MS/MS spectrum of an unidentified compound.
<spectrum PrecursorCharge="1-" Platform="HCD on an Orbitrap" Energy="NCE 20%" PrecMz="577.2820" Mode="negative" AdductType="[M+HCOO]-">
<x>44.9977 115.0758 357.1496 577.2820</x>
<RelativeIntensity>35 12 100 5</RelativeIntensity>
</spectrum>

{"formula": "C30H41FO7", "groups": "ester; ketone; alcohol; steroid-type tetracycle", "smiles": "CC(C)(C)CC(=O)OCC(=O)C12OC(C)(C)OC1CC1C3CCC4=CC(=O)C=CC4(C)C3(F)C(O)CC12C", "name": "Triamcinolone hexacetonide"}
